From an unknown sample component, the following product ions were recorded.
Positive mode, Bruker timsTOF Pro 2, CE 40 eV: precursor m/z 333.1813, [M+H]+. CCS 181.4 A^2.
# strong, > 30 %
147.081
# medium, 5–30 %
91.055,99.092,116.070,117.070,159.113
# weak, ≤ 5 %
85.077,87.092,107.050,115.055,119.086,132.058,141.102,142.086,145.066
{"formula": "C18H24N2O4", "smiles": "COCC(=O)N1CCN(C(=O)C2CCc3ccc(OC)cc32)CC1"}
